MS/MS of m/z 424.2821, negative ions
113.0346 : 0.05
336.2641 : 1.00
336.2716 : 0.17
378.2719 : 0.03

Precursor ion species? [M+HCOO]-
Which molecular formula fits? C21H37N3O3
Fragment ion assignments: 336.2641 C19H34N3O2-; 113.0346 C4H5N2O2-
Q: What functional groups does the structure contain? amide
In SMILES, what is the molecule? CC(=O)N(C)CC(=O)NCC1CCC(CNC(=O)C2CCC(C)CC2)CC1
Instrument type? Bruker timsTOF Pro 2
Collision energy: 40 eV
CCS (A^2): 215.3
